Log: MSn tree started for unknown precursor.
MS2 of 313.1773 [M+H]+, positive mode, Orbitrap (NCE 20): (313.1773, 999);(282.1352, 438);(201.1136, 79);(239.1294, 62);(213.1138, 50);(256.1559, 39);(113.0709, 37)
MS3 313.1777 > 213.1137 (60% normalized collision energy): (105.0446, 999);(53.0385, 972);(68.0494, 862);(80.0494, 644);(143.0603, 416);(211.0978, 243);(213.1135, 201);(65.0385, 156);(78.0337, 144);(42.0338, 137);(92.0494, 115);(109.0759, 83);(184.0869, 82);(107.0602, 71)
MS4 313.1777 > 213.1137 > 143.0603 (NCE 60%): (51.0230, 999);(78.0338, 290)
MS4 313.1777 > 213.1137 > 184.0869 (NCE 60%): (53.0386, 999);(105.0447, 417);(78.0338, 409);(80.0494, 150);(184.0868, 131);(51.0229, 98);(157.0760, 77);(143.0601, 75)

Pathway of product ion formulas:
C16H21N6O+ -(C4H8N2O)-> C12H13N4+ -(C3H6N2)-> C9H7N2+
C16H21N6O+ -(C4H8N2O)-> C12H13N4+ -(CH3N)-> C11H10N3+
{"formula": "C16H20N6O", "smiles": "c1cc(-c2nc(C)c(C)c(N3CC(NC(=O)NC)C3)n2)ccn1"}
